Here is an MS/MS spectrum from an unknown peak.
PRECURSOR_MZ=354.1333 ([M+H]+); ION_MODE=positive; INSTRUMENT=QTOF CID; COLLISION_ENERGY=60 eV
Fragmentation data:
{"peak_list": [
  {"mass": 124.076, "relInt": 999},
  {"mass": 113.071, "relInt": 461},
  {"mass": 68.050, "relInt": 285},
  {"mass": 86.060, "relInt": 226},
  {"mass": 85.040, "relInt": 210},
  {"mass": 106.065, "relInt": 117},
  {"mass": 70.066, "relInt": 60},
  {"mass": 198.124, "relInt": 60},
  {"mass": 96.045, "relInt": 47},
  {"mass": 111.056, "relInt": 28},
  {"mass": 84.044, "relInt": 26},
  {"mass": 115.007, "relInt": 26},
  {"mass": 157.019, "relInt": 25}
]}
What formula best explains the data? C15H20ClN5O3. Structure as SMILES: n1cc(OC2CN(C(=O)CCn3cc(Cl)cn3)CC2O)cn1CC.
